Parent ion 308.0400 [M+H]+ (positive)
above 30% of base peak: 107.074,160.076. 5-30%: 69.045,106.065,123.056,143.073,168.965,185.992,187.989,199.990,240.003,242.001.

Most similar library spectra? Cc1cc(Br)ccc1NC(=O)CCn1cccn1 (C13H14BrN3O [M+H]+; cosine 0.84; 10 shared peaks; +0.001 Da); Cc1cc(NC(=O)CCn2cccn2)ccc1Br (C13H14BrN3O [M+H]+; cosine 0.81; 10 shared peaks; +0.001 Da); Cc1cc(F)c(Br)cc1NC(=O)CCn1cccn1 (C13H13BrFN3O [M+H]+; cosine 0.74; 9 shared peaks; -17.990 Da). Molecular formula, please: C13H14BrN3O. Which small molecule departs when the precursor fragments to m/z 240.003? C3H4N2. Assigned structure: Cc1ccc(Br)cc1NC(=O)CCn1cccn1. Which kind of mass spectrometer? Bruker timsTOF Pro 2. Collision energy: 40 eV. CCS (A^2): 163.3.
